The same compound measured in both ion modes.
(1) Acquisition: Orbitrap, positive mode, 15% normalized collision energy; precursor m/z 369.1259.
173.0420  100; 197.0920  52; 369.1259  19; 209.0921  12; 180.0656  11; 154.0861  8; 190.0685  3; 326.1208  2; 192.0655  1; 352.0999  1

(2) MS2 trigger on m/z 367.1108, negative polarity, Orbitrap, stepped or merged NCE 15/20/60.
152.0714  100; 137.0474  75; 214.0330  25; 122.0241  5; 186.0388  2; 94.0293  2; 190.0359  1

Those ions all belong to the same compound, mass 368.1186 from 369.1259 as [M+H]+, 368.1181 from 367.1108 as [M-H]-.
Q: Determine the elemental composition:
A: C20H20N2O3S
Q: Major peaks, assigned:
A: from the [M-H]- precursor, 214.0330 C12H8NOS-; 152.0714 C8H10NO2-; 137.0474 C7H7NO2-
Q: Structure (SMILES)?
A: c1c(NC(=O)NCc2ccccc2-c2ccsc2)cc(OC)cc1OC
